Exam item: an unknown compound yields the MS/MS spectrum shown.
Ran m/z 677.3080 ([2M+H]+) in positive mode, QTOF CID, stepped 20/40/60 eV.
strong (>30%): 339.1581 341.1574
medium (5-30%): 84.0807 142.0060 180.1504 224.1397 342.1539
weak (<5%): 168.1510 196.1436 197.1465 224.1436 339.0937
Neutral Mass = 338.1510
Precursor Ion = C32H47Cl2N8O4+
Fragments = 339.1581 C16H24ClN4O2+; 224.1397 C11H18N3O2+; 180.1504 C10H18N3+; 142.0060 C6H5ClNO+; 84.0807 C5H10N+
Formula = C16H23ClN4O2
Rdbe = 7
Groups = amide; lactam; tertiary amine; piperazine; aryl chloride
Smiles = C1(=O)NCCCCC1N1CCN(C(=O)c2cc(Cl)cn2C)CC1
